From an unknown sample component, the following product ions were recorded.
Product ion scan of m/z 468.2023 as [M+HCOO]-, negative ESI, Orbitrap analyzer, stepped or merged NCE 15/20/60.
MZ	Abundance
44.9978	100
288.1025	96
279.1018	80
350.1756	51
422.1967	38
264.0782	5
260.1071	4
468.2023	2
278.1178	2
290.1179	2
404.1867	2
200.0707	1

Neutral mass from [M+HCOO]-: 468.2023 - 44.9982 = 423.2041 Da.
Mass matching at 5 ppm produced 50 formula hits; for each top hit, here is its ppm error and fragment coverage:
C17H30F5NO5 -0.7 ppm, 100%
C25H29NO5 -1.1 ppm, 100%
C26H30FNOS +2.1 ppm, 100%
Parsimony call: C25H29NO5 (-1.1 ppm, RDBE 12) beats C17H30F5NO5, which covers the fragments equally but needs more heteroatom kinds.
Fragment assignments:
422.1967 C25H28NO5-, loss of formic acid from the adduct (CH2O2)
350.1756 C22H24NO3-, loss of C4H6O4
288.1025 C19H14NO2-, loss of C7H16O5
279.1018 C18H15O3-, loss of C8H15NO4
264.0782 C17H12O3-, loss of C9H18NO4
Interpreted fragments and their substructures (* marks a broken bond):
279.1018 *Oc1cc(C)cc2oc(=O)c(Cc3ccccc3)c(C)c12
Hit: 2-[(3-benzyl-4,7-dimethyl-2-oxo-2H-chromen-5-yl)oxy]-N-(3-methoxypropyl)propanamide, C25H29NO5, COCCCNC(=O)C(C)Oc1cc(C)cc2oc(=O)c(Cc3ccccc3)c(C)c12
